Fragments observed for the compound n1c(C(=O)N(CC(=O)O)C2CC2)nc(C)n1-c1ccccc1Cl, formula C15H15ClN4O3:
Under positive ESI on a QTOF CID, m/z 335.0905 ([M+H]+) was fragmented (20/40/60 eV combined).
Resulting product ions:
[99.0002,17]  [111.0004,11]  [139.0065,4]  [151.0065,38]  [179.0014,4]  [220.0283,100]  [238.0386,19]  [289.0856,4]  [335.0916,16]
